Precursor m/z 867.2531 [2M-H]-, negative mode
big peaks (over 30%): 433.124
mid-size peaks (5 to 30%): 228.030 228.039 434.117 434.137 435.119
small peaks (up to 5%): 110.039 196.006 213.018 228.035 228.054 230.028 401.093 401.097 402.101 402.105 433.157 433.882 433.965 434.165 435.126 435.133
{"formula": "C21H23FN2O5S", "smiles": "COC(=O)Cc1ccc(S(=O)(=O)N2CCC(C(=O)Nc3ccc(F)cc3)CC2)cc1", "instrument": "Bruker timsTOF Pro 2", "collision_energy": "stepped 20/40/60 eV", "ccs": "276.7"}
